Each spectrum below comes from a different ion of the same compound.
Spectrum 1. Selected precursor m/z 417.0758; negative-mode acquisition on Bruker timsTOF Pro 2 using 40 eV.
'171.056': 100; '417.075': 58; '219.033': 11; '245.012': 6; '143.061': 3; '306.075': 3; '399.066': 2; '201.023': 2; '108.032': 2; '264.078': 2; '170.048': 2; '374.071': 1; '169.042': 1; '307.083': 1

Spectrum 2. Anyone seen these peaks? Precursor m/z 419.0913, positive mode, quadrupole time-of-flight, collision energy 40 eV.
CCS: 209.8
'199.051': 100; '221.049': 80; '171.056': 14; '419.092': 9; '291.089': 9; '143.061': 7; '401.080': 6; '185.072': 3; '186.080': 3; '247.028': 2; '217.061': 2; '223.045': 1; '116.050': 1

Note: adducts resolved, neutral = 418.0831 from 417.0758 as [M-H]-, 418.0840 from 419.0913 as [M+H]+.
Question: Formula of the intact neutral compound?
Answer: C22H15ClN4O3
Question: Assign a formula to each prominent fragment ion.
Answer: from the [M-H]- precursor, 245.012 C12H6ClN2O2-, 219.033 C11H8ClN2O-, 171.056 C10H7N2O-, 143.061 C9H7N2-
Question: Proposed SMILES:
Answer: O=C(Nc1ccc(Oc2ccc(Cl)cc2)nc1)c1ccc(-c2ccncc2)[nH]c1=O
